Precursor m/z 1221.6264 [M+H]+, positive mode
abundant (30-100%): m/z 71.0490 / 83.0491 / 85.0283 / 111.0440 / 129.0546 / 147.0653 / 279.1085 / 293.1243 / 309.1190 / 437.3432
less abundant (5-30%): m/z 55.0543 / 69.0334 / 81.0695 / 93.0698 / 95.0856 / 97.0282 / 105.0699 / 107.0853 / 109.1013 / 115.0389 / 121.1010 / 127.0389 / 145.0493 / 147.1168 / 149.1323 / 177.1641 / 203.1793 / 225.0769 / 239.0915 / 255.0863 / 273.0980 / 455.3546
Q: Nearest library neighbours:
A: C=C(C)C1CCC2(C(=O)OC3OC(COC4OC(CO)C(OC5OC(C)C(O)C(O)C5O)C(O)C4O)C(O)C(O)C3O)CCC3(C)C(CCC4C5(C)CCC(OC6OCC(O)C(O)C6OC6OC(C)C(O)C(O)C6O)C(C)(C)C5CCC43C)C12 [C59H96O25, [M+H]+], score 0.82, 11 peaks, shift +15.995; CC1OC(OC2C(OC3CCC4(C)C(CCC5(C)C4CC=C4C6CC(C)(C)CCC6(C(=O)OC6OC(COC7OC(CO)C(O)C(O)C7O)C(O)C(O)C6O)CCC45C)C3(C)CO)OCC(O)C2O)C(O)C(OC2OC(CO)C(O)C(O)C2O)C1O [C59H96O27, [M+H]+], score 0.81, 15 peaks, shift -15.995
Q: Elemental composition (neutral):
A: C59H96O26
Q: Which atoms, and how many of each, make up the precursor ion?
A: C59H97O26+
Q: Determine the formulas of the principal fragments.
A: 293.1243 C12H21O8+; 129.0546 C6H9O3+; 85.0283 C4H5O2+
Q: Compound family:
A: Prenol lipids / Terpene glycosides
Q: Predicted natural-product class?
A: Terpenoids; Triterpenoids; Lupane triterpenoids
Q: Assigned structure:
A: C=C(C)C1CCC2(C(=O)OC3OC(COC4OC(CO)C(OC5OC(C)C(O)C(O)C5O)C(O)C4O)C(O)C(O)C3O)CCC3(C)C(CCC4C5(C)CCC(OC6OCC(O)C(O)C6OC6OC(C)C(O)C(O)C6O)C(C)(CO)C5CCC43C)C12
Q: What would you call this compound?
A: Anemoside B4
Q: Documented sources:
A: Pulsatilla chinensis, Pulsatilla cernua
Q: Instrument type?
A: Orbitrap ID-X, MSn scans merged into one pseudo-MS2
Q: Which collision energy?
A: NCE 15/20/40/60 merged
